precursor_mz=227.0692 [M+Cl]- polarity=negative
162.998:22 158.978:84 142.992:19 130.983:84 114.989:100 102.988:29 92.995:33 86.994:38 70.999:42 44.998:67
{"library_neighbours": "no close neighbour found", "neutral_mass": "192.0998", "formula": "C8H16O5", "smiles": "CC(O)CC1OCC(O)C(O)C1O", "name": "Pro-xylane", "instrument": "Orbitrap ID-X, MSn scans merged into one pseudo-MS2", "collision_energy": "stepped or merged NCE 15/20/40/60"}
